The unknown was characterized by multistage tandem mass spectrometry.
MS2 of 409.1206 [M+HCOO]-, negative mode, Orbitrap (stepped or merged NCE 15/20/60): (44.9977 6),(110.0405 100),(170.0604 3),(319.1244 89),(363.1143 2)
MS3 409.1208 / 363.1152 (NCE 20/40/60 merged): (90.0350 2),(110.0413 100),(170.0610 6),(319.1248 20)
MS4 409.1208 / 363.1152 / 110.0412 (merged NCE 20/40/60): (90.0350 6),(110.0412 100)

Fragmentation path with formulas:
C22H18FN2O5-, minus CH2O2 gives C21H16FN2O3-, minus C15H11NO3 gives C6H5FN-
Formula: C21H17FN2O3
Smiles: O=C(NCC1CN(c2ccc(F)cc2)C(=O)O1)c1cccc2ccccc12
